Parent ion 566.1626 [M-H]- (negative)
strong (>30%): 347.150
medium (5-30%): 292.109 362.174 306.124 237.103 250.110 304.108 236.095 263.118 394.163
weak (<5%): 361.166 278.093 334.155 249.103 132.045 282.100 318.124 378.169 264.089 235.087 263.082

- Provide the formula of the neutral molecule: C28H30ClN5O4S
- Neutral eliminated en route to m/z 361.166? C7H8ClNO2S
- Likely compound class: Benzene and substituted derivatives / Sulfanilides
- Elucidated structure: Cc1[nH]c(C=C2C(=O)Nc3ccc(S(=O)(=O)N(C)c4cccc(Cl)c4)cc32)c(C)c1C(=O)N1CCN(C)CC1
- MS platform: Orbitrap ID-X
- Which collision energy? NCE 60%
